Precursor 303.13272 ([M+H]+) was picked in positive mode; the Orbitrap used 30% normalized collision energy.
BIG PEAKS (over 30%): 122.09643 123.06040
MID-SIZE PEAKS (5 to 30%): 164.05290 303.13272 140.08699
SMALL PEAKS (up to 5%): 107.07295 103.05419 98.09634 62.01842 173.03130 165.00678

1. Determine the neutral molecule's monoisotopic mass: 302.1253
2. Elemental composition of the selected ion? C17H20FN2S+
3. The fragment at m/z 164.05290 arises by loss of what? C8H10FN
4. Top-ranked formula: C17H19FN2S
5. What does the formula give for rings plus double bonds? 9
6. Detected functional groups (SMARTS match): aniline nitrogen; benzene ring; aryl fluoride
7. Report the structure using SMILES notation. Cc1ccc(C)c(NC(=S)NCCc2ccc(F)cc2)c1
